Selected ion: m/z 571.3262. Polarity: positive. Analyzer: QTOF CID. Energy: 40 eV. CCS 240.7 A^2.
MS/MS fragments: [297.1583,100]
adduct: [2M+Na]+
formula: C16H22N2O2
fragments: 297.1583 C16H22N2NaO2+
